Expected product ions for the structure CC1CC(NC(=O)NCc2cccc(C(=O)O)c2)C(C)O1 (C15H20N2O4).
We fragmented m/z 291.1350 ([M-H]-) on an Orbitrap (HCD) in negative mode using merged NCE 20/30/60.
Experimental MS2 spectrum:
INTENSE, over 30%: [41.9981 [CNO-] / 149.0716 [C8H9N2O-] / 291.1348 [C15H19N2O4-]]
MODERATE, 5 to 30%: [70.0657 [C4H8N-] / 104.0497 [C7H6N-] / 116.9952 / 176.0345 [C9H6NO3-]]
